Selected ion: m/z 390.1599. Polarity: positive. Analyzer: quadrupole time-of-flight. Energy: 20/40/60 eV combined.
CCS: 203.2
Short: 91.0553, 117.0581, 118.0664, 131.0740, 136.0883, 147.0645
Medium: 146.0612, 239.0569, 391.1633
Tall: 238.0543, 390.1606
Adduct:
[M+H]+
Molecular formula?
C18H23N5O3S
Structure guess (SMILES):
Cc1cc(N2CCCS2(=O)=O)ccc1C(=O)NCc1nnc2n1CCCC2
